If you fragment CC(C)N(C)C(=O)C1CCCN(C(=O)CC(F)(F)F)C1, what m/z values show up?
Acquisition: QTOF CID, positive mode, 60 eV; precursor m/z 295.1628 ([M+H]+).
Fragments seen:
w, <5%:
82.066 [C5H8N+] / 94.066 / 82.029 [C4H4NO+]
m, 5-30%:
111.006 [C3H2F3O+] / 91.000 [C3HF2O+] / 83.011 [C2H2F3+]
s, >30%:
84.082 [C5H10N+] / 112.077 [C6H10NO+]
